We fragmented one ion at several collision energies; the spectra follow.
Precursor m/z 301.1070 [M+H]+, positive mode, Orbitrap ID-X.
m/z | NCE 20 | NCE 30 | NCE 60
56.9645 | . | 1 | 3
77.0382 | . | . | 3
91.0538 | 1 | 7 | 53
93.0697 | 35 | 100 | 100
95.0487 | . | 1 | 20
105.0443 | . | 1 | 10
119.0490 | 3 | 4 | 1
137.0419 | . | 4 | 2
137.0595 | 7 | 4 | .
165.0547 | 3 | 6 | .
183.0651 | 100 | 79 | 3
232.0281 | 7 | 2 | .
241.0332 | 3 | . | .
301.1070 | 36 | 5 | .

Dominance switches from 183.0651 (C9H11O4+) to 93.0697 (C7H9+) across the collision energy range.
Fragment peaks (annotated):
183.0651 C9H11O4+; 95.0487 C6H7O+; 93.0697 C7H9+; 91.0538 C7H7+
Composition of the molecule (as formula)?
C17H16O5
Translate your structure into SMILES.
O=C(COC(=O)C1C2CC3OC(=O)C1C3C2)c1ccccc1
